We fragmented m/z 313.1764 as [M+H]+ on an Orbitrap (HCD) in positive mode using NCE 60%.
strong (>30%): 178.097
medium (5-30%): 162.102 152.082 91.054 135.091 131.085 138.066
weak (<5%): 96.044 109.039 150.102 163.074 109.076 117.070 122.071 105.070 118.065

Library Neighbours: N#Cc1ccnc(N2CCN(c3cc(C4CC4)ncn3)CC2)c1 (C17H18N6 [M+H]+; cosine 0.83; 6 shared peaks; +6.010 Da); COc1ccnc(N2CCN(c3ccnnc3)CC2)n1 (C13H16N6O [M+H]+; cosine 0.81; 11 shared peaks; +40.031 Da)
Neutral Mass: 312.1699
Candidate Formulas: C12H25FN2O6 (-1.7 ppm), C16H20N6O (-2.4 ppm), C13H29O6P (-3.4 ppm), C18H29ClS (+4.1 ppm); 16 CHNOPSFCl formulas within 5 ppm
Formula: C16H20N6O
Groups: methoxy; piperazine; pyrimidine
Smiles: COc1ccnc(N2CCN(c3cc(C4CC4)ncn3)CC2)n1
